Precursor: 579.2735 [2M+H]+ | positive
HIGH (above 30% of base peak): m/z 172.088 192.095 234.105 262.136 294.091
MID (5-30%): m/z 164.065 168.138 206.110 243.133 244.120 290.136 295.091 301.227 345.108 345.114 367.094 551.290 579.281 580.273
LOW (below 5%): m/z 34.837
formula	C14H16FN5O
smiles	CC(C)C(=O)Nc1cc(-n2nnnc2C2CC2)ccc1F
name	N-[5-(5-cyclopropyl-1H-1,2,3,4-tetrazol-1-yl)-2-fluorophenyl]-2-methylpropanamide
instrument	Bruker timsTOF Pro 2
collision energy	stepped 20/40/60 eV
ccs	242.5
